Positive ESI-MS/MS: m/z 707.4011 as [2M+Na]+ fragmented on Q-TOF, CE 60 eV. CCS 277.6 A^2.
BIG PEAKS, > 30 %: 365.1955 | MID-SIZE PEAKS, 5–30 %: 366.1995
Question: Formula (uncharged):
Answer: C19H26N4O2
Question: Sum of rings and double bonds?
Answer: 9
Question: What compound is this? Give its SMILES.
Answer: Cc1nc(C(=O)NC2(C)CCCOC2)nn1-c1ccccc1C(C)C
Question: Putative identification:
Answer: 5-methyl-N-(3-methyloxan-3-yl)-1-[2-(propan-2-yl)phenyl]-1H-1,2,4-triazole-3-carboxamide
